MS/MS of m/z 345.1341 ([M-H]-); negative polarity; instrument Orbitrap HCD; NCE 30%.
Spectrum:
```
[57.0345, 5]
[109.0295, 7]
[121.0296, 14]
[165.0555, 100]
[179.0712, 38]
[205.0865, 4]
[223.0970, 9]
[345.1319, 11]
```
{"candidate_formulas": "C17H24F2O3S (-0.1 ppm), C9H20F2N6O6 (+0.4 ppm), C19H22O6 (-0.8 ppm), C12H28ClFN4S2 (-4.1 ppm), C12H19F5N4O2 (-4.2 ppm); 37 CHNOPSFCl formulas within 5 ppm", "formula": "C19H22O6", "fragments": "223.0970 C12H15O4-, 179.0712 C10H11O3-, 165.0555 C9H9O3-, 121.0296 C7H5O2-, 109.0295 C6H5O2-", "class": "Linear diarylheptanoids", "smiles": "O=C(CCc1ccc(O)c(O)c1)CCC(O)Cc1ccc(O)c(O)c1", "name": "1,7-bis(3,4-dihydroxyphenyl)-6-hydroxy-heptan-3-one"}
